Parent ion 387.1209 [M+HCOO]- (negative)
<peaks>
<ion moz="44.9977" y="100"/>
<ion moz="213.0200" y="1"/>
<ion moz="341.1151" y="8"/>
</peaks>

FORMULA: C13H21F3N2O3S
SMILES: CC(C)NC(=O)CN1CC2C(C(F)(F)F)(CCCS2(=O)=O)C1
INSTRUMENT: Orbitrap ID-X
COLLISION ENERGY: NCE 20
